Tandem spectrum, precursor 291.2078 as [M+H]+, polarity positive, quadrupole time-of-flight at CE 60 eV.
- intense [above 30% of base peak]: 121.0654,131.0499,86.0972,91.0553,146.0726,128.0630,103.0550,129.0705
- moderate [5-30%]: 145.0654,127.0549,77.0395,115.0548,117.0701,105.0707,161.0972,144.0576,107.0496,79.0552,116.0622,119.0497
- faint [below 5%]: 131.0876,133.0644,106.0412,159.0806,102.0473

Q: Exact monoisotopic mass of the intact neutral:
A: 290.1994
Q: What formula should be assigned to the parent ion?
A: C17H27N2O2+
Q: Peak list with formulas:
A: 146.0726 C10H10O+; 131.0499 C9H7O+; 121.0654 C8H9O+; 91.0553 C7H7+; 86.0972 C5H12N+
Q: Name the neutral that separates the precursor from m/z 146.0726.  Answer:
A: C7H17N2O
Q: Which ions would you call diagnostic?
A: 91.0553 = benzyl/tropylium, 77.0395 = phenyl
Q: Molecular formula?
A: C17H26N2O2
Q: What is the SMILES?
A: COc1cccc(C2CC(NC(=O)CN(C)C(C)C)C2)c1
